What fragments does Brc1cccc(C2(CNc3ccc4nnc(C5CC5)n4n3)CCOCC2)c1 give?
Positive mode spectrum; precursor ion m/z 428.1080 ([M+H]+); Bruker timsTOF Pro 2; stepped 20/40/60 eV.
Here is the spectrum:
mz,intensity,formula
82.053,3,
129.071,2,C10H9+
133.051,3,C6H5N4+
145.052,4,C7H5N4+
159.067,6,C8H7N4+
160.074,7,
161.083,100,C8H9N4+
168.965,3,C7H6Br+
176.094,6,C8H10N5+
188.094,3,C9H10N5+
189.101,24,
428.109,84,C20H23BrN5O+
Ion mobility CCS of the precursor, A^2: 192.0
